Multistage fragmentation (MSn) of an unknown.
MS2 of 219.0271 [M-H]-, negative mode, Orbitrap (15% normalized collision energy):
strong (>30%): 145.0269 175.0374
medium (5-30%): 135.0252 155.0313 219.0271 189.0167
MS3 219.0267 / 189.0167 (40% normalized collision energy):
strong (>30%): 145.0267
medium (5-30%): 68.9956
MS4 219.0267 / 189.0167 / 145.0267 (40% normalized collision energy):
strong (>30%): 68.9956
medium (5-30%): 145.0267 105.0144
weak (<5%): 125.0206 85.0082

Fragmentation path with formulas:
C9H6F3O3-, minus CH2O gives C8H4F3O2-, minus CO2 gives C7H4F3-
FORMULA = C9H7F3O3
SMILES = COc1cc(C(F)(F)F)ccc1C(=O)O
NAME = 2-methoxy-4-(trifluoromethyl)benzoic acid
